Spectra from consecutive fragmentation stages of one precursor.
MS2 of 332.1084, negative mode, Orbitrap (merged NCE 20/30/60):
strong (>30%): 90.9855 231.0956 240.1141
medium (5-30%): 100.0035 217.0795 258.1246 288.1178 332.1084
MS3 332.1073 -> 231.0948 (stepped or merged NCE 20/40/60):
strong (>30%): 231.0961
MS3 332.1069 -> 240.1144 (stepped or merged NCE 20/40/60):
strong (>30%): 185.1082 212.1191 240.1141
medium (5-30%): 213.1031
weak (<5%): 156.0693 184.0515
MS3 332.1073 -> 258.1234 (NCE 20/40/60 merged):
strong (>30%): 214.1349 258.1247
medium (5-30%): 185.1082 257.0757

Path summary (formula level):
C16H18N3O3S- -(C3H3NO3)-> C13H15N2S-
1. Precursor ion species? [M-H]-
2. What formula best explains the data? C16H19N3O3S
3. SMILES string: CCC1CCc2nc(SCC(=O)NCC(=O)O)c(C#N)cc2C1
